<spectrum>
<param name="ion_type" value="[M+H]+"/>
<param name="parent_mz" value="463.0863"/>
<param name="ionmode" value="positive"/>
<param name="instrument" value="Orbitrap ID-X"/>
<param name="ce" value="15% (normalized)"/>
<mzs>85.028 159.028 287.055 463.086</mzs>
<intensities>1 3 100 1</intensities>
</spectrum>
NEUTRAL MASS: 462.0798
CANDIDATE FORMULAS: C21H18O12 (-1.7 ppm), C14H14F4N10S2 (+2.1 ppm), C14H18N6O10S (-3.2 ppm); 218 CHNOPSFCl formulas within 5 ppm
FORMULA: C21H18O12
CLASS: Flavonoids
NP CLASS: Shikimates and Phenylpropanoids / Flavonoids
SMILES: O=C(O)C1OC(Oc2c(-c3ccc(O)cc3)oc3cc(O)cc(O)c3c2=O)C(O)C(O)C1O
NAME: Kaempferol 3-O-glucuronide
REPORTED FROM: Centella asiatica, Phaseolus vulgaris and 12 more
